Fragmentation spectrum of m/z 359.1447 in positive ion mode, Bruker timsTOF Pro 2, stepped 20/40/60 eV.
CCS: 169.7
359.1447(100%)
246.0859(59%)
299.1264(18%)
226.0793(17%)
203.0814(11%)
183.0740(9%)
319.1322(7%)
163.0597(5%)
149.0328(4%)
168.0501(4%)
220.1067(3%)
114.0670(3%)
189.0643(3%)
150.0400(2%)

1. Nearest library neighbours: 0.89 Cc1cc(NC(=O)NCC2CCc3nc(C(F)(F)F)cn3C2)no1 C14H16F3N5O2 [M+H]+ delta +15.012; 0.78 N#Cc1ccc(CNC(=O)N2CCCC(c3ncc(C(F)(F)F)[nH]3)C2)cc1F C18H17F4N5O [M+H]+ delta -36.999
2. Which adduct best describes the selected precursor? [M+H]+
3. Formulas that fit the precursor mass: C14H17F3N6O2 (+2.6 ppm), C12H23FN2O9 (-3.7 ppm), C13H21F3N2O6 (+6.3 ppm), C17H24FO5P (+8.1 ppm); 90 CHNOPSFCl formulas within 10 ppm
4. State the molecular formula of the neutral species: C14H17F3N6O2
5. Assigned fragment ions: 319.1322 C14H16FN6O2+; 299.1264 C14H15N6O2+; 246.0859 C10H11F3N3O+; 220.1067 C9H13F3N3+; 163.0597 C7H7N4O+; 149.0328 C5H4F3N2+
6. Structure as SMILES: c1c(C(F)(F)F)nc2n1CC(CNC(=O)NCc1noc(C)n1)CC2
